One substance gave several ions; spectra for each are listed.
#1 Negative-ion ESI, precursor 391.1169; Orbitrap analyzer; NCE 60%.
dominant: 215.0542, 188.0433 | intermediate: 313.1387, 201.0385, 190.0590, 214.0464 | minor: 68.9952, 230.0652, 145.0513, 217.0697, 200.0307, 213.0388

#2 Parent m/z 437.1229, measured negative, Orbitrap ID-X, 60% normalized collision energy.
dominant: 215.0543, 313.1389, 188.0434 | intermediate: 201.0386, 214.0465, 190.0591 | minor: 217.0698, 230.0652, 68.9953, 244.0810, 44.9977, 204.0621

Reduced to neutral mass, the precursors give 392.1242 from 391.1169 as [M-H]-; 392.1247 from 437.1229 as [M+HCOO]-.
Anyone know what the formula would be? C14H19F3N6O2S
Key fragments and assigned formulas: from the [M+HCOO]- precursor, 313.1389 C13H16F3N6-
Compound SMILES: Cc1c(NCC2CCCN2S(C)(=O)=O)nn2c(C(F)(F)F)nnc2c1C
